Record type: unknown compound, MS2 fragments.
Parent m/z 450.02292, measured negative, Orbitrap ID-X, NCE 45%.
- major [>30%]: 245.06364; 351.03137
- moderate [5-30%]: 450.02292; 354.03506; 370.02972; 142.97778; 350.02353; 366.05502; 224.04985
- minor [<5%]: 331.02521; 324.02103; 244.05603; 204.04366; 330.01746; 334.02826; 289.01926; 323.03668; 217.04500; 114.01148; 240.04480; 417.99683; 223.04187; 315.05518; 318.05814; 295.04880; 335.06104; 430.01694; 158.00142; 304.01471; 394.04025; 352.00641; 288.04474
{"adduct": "[M-H]-", "formula": "C18H12ClF2N5O3S", "smiles": "c1cc(NS(=O)(=O)c2cc(Cl)cnc2OC)c(F)c(C#Cc2cnc(N)nc2)c1F", "name": "GCN2iB"}
